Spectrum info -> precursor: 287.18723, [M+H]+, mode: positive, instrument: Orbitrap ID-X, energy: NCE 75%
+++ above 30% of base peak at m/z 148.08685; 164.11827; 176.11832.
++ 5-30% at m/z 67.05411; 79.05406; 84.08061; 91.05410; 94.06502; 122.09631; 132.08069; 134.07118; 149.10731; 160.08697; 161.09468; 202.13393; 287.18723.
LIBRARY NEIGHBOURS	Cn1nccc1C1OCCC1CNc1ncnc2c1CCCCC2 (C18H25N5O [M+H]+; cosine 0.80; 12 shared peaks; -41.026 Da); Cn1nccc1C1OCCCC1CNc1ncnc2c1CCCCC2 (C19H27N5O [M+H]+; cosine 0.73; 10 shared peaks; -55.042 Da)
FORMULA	C16H22N4O
FRAGMENTS	176.11832 C10H14N3+; 164.11827 C9H14N3+; 160.08697 C9H10N3+; 149.10731 C9H13N2+; 148.08685 C8H10N3+; 91.05410 C7H7+; 84.08061 C5H10N+; 67.05411 C5H7+
SMILES	C1(=O)CC2(CCN(c3ncnc4c3CCCCC4)C2)CN1
